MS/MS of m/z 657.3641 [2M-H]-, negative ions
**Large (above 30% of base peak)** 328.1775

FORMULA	C17H23N5O2
FRAGMENTS	328.1775 C17H22N5O2-
INSTRUMENT	Bruker timsTOF Pro 2
COLLISION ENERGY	20 eV
CCS	257.4
